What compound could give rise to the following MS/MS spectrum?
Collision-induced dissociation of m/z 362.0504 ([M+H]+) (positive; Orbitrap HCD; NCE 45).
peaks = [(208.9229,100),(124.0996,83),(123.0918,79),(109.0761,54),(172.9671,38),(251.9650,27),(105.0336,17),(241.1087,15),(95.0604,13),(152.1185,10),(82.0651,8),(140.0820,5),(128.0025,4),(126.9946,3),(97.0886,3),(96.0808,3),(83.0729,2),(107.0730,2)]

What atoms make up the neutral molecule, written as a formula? C14H17Cl2N3O2S. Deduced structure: CCn1ncc(CN(C)S(=O)(=O)c2cc(Cl)ccc2Cl)c1C. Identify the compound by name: 2,5-dichloro-N-[(1-ethyl-5-methyl-1H-pyrazol-4-yl)methyl]-N-methylbenzenesulfonamide.
